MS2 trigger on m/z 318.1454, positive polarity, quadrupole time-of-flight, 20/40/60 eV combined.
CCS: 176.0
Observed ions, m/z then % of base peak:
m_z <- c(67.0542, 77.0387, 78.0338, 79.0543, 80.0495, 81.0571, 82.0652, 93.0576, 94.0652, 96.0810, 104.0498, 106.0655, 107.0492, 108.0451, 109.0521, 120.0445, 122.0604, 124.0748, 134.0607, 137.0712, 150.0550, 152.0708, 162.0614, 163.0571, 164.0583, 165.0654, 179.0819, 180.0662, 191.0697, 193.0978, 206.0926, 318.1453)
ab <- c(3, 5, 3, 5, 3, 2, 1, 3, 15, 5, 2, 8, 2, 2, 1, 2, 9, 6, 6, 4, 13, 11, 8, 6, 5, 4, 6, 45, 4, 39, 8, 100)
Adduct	[M+H]+
Formula	C16H19N3O4
Smiles	COc1cccnc1N(C)C(=O)c1coc(C2CCOCC2)n1
